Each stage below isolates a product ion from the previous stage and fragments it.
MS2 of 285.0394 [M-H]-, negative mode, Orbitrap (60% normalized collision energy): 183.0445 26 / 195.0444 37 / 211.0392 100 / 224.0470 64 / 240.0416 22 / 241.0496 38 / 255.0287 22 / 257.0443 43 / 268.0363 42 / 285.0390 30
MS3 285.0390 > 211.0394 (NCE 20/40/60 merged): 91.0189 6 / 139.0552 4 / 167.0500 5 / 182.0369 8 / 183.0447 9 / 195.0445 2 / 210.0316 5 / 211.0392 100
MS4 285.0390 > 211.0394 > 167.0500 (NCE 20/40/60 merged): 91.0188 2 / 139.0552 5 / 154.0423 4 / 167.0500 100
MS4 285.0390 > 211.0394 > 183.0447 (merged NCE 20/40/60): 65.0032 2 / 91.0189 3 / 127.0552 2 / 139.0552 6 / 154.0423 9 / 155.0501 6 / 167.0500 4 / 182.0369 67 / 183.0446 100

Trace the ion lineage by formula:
C15H9O6- -(C2H2O3)-> C13H7O3- -(CO2)-> C12H7O-
C15H9O6- -(C2H2O3)-> C13H7O3- -(CO)-> C12H7O2-
1. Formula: C15H10O6
2. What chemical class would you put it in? Anthracenes / Anthraquinones
3. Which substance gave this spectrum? Citreorosein
4. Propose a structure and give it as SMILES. c12c(O)cc(O)cc1C(=O)c1cc(CO)cc(O)c1C2=O
